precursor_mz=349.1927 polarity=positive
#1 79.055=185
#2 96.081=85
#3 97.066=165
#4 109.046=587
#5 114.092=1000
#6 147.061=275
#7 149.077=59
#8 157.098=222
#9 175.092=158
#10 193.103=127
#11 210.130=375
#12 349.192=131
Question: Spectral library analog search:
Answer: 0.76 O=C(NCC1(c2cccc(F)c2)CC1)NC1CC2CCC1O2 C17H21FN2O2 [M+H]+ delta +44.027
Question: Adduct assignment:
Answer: [M+H]+
Question: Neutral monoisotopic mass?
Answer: 348.1849
Question: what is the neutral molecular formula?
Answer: C19H25FN2O3
Question: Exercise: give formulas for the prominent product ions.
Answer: 210.130 C12H17FNO+; 114.092 C6H12NO+; 109.046 C7H6F+
Question: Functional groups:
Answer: urea; benzene ring; aryl fluoride
Question: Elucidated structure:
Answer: O=C(NC1CC2CCC1O2)NC1(Cc2ccc(F)cc2)CCOCC1
Question: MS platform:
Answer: Bruker timsTOF Pro 2
Question: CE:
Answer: stepped 20/40/60 eV
Question: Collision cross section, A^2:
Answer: 176.8
